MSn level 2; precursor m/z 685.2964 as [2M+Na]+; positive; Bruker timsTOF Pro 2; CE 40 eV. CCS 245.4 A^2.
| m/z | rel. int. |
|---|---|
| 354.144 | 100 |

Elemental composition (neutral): C17H21N3O4. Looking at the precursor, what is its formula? C34H42N6NaO8+. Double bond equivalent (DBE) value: 9.
